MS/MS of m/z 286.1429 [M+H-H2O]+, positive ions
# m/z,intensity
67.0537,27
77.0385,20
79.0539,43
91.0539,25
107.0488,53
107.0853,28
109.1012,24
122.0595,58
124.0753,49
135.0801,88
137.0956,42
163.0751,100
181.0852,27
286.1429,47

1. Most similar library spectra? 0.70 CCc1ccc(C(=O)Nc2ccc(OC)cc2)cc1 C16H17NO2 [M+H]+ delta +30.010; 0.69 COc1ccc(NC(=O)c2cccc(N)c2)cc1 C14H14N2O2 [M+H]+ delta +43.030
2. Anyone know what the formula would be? C17H21NO4
3. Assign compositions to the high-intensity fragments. 163.0751 C10H11O2+; 135.0801 C9H11O+; 122.0595 C7H8NO+
4. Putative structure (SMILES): COc1ccc(NC(=O)C2CC(=O)OC23CCCCC3)cc1
5. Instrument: Orbitrap ID-X, MSn scans merged into one pseudo-MS2
6. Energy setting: NCE 20/30/40/60 merged
